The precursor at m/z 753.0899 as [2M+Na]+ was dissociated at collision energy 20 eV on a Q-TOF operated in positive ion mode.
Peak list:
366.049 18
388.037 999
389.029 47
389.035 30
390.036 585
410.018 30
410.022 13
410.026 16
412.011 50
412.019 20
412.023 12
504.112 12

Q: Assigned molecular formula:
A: C17H16ClNO4S
Q: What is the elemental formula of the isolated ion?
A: C34H32Cl2N2NaO8S2+
